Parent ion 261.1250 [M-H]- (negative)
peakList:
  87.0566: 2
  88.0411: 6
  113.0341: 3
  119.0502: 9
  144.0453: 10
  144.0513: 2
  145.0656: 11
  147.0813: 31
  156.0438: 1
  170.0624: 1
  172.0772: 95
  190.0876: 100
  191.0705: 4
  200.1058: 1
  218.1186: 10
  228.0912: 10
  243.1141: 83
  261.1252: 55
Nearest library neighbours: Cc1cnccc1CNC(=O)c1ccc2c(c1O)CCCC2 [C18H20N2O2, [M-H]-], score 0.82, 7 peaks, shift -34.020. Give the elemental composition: C14H18N2O3. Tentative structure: CN(CC(N)=O)C(=O)c1cc2c(cc1O)CCCC2. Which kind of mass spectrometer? Bruker timsTOF Pro 2. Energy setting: 20/40/60 eV combined. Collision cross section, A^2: 164.1.
